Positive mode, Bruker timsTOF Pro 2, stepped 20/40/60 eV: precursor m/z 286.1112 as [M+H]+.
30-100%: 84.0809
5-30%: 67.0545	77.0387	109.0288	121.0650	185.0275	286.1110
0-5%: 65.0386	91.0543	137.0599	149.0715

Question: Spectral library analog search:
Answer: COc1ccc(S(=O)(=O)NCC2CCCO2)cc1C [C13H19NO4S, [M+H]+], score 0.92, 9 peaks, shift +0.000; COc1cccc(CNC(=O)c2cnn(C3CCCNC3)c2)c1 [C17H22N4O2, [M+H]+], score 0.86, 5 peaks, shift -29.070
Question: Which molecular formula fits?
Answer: C13H19NO4S
Question: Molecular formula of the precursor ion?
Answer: C13H20NO4S+
Question: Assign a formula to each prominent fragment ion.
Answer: 185.0275 C8H9O3S+, 121.0650 C8H9O+, 84.0809 C5H10N+, 77.0387 C6H5+, 67.0545 C5H7+
Question: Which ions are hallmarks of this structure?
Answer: 77.0387 = phenyl
Question: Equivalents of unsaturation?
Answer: 5
Question: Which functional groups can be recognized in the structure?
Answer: sulfonamide, benzene ring
Question: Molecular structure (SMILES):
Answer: CCOc1ccc(S(=O)(=O)NCC2CCCO2)cc1
Question: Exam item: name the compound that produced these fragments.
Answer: 4-ethoxy-N-[(oxolan-2-yl)methyl]benzene-1-sulfonamide
